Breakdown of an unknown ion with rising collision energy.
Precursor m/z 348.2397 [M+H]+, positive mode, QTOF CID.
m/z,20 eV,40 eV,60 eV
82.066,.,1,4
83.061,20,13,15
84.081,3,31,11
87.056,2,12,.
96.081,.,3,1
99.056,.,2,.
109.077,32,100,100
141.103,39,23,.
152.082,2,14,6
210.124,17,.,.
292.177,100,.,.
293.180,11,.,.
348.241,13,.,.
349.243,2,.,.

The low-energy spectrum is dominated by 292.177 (C14H22N5O2+), the high-energy spectrum by 109.077 (C6H9N2+).
Fragments	292.177 C14H22N5O2+; 210.124 C10H16N3O2+; 152.082 C7H10N3O+; 141.103 C7H13N2O+; 109.077 C6H9N2+; 87.056 C3H7N2O+; 84.081 C5H10N+; 83.061 C4H7N2+
Formula	C18H29N5O2
Smiles	Cc1nn(C(C)(C)C)cc1C(C)NC(=O)N1CC(=O)N(CC2CC2)C1
